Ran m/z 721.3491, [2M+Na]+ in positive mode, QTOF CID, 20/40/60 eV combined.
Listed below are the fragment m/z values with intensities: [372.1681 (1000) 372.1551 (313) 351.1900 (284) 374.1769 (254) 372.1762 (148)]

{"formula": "C21H23N3O2", "fragments": "372.1681 C21H23N3NaO2+"}
